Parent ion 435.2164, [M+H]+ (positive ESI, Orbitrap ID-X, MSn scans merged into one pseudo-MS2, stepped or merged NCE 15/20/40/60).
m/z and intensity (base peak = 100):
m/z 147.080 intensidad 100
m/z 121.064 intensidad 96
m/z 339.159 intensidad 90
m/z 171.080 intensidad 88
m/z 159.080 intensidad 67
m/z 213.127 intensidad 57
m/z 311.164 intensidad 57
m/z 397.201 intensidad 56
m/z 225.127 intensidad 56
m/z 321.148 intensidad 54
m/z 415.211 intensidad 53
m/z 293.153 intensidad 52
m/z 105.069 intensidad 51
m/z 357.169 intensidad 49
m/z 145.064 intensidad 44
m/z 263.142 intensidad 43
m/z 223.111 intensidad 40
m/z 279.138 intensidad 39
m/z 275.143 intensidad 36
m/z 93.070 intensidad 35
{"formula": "C24H31FO6", "groups": "ketone, alcohol, steroid-type tetracycle", "smiles": "CC1(C)OC2CC3C4CCC5=CC(=O)C=CC5(C)C4(F)C(O)CC3(C)C2(C(=O)CO)O1", "name": "Triamcinolone acetonide"}
